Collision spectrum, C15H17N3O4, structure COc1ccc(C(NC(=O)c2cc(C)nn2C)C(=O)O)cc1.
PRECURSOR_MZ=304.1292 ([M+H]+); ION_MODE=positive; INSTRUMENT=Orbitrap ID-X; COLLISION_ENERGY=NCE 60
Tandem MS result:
over 30%: [97.076	109.065]
5 to 30%: [56.049	94.041	123.055	137.060	140.082	162.055]
